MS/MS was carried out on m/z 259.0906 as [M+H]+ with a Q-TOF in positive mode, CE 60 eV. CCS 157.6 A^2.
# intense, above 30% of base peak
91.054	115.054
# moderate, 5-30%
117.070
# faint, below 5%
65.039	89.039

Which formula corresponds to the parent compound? C14H14N2OS. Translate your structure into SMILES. Cc1csc(NC(=O)C2(c3ccccc3)CC2)n1. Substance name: N-(4-methyl-1,3-thiazol-2-yl)-1-phenylcyclopropane-1-carboxamide.
